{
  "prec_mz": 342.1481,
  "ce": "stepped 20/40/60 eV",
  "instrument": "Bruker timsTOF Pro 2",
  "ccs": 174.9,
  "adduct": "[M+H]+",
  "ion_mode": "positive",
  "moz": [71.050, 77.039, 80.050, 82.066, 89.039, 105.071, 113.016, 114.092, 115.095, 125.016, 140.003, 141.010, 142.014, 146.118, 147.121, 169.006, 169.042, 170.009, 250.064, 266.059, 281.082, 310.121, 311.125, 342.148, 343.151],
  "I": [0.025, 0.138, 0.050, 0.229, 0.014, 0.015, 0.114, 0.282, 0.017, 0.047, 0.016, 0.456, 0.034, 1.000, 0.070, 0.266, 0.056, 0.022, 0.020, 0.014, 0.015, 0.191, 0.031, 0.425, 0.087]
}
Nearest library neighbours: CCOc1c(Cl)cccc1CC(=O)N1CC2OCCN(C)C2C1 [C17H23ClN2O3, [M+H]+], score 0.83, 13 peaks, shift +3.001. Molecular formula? C17H24ClNO4. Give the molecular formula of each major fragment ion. 169.006 C8H6ClO2+, 146.118 C7H16NO2+, 141.010 C7H6ClO+, 114.092 C6H12NO+, 82.066 C5H8N+. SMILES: CCOc1c(Cl)cccc1CC(=O)N1CC(OC)CC1COC.
